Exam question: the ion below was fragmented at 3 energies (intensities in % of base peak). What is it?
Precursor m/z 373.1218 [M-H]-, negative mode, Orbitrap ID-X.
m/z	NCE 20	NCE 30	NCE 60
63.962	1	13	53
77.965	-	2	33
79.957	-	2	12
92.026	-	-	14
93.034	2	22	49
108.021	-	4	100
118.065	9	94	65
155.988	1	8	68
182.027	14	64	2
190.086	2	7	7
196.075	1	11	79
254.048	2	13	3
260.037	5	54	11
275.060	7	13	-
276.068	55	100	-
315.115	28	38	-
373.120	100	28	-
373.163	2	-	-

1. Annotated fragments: 315.115 C17H19N2O2S-, 182.027 C8H8NO2S-, 155.988 C6H4O3S-, 118.065 C8H8N-, 93.034 C6H5O-, 92.026 C6H4O-, 79.957 O3S-, 77.965 NO2S-
2. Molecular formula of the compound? C19H22N2O4S
3. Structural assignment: CC(NS(=O)(=O)c1ccc(OCC(=O)NC2CC2)cc1)c1ccccc1
